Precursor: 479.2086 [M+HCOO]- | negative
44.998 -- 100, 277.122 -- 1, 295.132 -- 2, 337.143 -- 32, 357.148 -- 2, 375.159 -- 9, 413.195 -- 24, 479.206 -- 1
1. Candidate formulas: C24H31FO6 (-0.2 ppm), C21H36Cl2N2O3 (+0.2 ppm), C14H29F3N6O6 (+0.8 ppm), C22H31ClF4N2 (-1.8 ppm), C17H28F2N6O5 (+3.4 ppm); 73 CHNOPSFCl formulas within 5 ppm
2. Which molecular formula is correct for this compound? C24H31FO6
3. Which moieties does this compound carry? ketone; alcohol; steroid-type tetracycle
4. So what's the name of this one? Triamcinolone acetonide
5. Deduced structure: CC1(C)OC2CC3C4CCC5=CC(=O)C=CC5(C)C4(F)C(O)CC3(C)C2(C(=O)CO)O1
6. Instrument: Orbitrap ID-X
7. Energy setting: 30% (normalized)
